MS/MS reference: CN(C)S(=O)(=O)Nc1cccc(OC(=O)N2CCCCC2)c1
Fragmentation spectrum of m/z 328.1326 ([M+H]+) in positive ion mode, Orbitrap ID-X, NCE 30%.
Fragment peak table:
   peak_mz     I(rel) annotation
================================
  112.0751        999   C6H10NO+
   69.0694        171      C5H9+
